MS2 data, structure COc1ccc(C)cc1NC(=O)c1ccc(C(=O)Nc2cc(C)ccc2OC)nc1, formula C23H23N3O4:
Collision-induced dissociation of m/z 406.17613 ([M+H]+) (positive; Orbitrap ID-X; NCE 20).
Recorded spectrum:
strong (>30%): 388.16544 [C23H22N3O3+] 406.17602 [C23H24N3O4+]
medium (5-30%): 241.09698 [C14H13N2O2+] 259.10757 269.09201 [C15H13N2O3+] 287.10294 328.14014
weak (<5%): 251.08144 [C15H11N2O2+]
